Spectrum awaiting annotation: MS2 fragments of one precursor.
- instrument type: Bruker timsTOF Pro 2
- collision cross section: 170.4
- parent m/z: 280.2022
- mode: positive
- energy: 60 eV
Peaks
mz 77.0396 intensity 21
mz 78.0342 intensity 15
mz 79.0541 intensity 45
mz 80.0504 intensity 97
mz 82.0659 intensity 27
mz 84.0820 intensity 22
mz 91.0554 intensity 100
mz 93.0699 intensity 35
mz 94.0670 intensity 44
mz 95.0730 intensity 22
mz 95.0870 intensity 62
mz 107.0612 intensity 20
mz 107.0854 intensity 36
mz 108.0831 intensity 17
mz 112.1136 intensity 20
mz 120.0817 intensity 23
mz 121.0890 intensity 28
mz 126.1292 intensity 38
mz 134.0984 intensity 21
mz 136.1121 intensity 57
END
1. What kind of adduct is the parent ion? [M+H]+
2. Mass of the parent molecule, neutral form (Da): 279.1947
3. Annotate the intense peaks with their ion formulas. 136.1121 C9H14N+, 95.0870 C7H11+, 91.0554 C7H7+, 80.0504 C5H6N+, 79.0541 C6H7+
4. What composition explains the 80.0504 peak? C5H6N+
5. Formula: C15H25N3O2
6. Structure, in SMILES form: CCc1noc(C)c1NC(=O)CC(C)C1CCNCC1
